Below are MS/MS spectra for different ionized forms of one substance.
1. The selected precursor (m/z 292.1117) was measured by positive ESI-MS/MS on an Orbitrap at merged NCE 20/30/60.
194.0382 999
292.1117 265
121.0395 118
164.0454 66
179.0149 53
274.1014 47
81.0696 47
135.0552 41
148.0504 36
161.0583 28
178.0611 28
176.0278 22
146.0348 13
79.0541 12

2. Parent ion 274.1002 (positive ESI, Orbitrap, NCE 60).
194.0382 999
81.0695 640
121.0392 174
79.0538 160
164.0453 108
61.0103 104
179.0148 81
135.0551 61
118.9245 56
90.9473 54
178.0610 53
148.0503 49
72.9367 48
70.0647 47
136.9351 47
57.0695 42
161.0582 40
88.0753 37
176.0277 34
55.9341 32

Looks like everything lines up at 291.1044 from 292.1117 as [M+H]+; 291.1035 from 274.1002 as [M+H-H2O]+ neutral.
Question: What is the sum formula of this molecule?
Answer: C14H17N3O2S
Question: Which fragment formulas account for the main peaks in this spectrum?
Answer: from the [M+H]+ precursor, 274.1014 C14H16N3OS+; 194.0382 C8H8N3OS+; 179.0149 C7H5N3OS+; 148.0504 C7H6N3O+; 81.0696 C6H9+
Question: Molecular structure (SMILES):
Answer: CSc1ncc2ccc(=O)n(C3CCCC3(C)O)c2n1
Question: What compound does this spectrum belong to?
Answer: 8-((1S,2S)-2-Hydroxy-2-methylcyclopentyl)-2-(methylthio)pyrido[2,3-d]pyrimidin-7(8H)-one
